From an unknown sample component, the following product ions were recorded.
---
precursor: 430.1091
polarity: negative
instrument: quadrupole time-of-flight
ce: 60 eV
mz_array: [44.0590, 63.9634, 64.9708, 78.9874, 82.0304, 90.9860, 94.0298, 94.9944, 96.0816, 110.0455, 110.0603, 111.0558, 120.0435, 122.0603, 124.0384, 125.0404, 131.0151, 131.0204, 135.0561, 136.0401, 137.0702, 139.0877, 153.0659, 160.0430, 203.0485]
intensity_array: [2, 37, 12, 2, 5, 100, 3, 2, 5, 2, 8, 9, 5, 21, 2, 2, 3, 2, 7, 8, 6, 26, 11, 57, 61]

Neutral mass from [M+HCOO]-: 430.1091 - 44.9982 = 385.1109 Da.
Entry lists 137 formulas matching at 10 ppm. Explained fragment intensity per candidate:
C20H15N7S -0.2 ppm, 99%
C16H20FN3O5S +0.3 ppm, 99%
C14H22F3N3O2S2 +0.9 ppm, 99%
C12H19N9O2S2 +1.5 ppm, 99%
C13H21F2N3O6S -2.6 ppm, 99%
Fragments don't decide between C16H20FN3O5S and C20H15N7S here. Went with C16H20FN3O5S (+0.3 ppm, RDBE 8).
Fragment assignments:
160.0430 C6H10NO2S-, loss of C11H11FN2O5
153.0659 C7H9N2O2-, loss of C10H12FNO5S
139.0877 C7H11N2O-, loss of C10H10FNO6S
122.0603 C7H8NO-, loss of C10H13FN2O6S
90.9860 C2H3O2S-, loss of C15H18FN3O5
64.9708 HO2S-, loss of C17H20FN3O5
63.9634 O2S-, loss of C17H21FN3O5
The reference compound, COc1ccc(CNC(=O)N2CC3(C2)C(C(N)=O)CCS3(=O)=O)c(F)c1, has the formula C16H20FN3O5S.
